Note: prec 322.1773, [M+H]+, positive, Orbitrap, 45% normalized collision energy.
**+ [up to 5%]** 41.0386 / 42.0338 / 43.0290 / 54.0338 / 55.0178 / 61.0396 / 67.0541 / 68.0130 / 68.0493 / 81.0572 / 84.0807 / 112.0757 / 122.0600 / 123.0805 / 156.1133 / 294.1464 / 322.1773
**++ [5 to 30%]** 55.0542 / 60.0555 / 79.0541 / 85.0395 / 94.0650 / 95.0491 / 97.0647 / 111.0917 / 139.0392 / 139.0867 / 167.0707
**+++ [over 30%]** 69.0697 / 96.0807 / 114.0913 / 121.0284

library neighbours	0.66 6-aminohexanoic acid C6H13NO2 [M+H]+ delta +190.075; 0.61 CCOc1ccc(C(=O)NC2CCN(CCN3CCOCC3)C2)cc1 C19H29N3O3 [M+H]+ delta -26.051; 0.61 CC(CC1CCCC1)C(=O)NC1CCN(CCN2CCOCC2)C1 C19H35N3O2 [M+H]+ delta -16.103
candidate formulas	C9H20F5N7 (0.0 ppm), C13H24FN3O5 (+0.1 ppm), C15H28ClNO4 (-2.1 ppm), C16H23N3O4 (+3.6 ppm); 13 CHNOPSFCl formulas within 5 ppm
formula	C16H23N3O4
class	Benzoic acids and derivatives
groups	ester; guanidine; benzene ring
smiles	CCOC(=O)c1ccc(OC(=O)CCCCCN=C(N)N)cc1
name	gabexate
